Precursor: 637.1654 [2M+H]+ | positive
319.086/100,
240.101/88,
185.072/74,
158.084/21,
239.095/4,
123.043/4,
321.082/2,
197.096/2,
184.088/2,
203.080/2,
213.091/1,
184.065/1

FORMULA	C14H14N4O3S
SMILES	Cc1ccc(-c2cc(-c3nc(CS(C)(=O)=O)no3)[nH]n2)cc1
INSTRUMENT	Bruker timsTOF Pro 2
COLLISION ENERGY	60 eV
CCS	242.9
